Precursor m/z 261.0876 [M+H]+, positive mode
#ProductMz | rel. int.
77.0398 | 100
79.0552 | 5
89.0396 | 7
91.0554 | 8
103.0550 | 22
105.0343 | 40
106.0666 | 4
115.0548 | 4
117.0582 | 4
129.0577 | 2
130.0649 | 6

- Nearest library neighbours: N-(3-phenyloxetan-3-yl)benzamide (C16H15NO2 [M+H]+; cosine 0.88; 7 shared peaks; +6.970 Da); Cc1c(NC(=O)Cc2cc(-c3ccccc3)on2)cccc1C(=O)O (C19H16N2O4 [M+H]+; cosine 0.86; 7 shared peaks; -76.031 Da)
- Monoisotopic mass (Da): 260.0797
- Formula: C13H12N2O4
- Major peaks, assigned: 130.0649 C9H8N+, 117.0582 C8H7N+, 79.0552 C6H7+, 77.0398 C6H5+
- Name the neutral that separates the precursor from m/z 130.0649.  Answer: C4H5NO4
- List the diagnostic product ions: 77.0398 = phenyl
- 2D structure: Cc1noc(-c2ccccc2)c1C(=O)OCC(N)=O
- Instrument: Bruker timsTOF Pro 2
- CE: 60 eV
- Collision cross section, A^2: 156.7
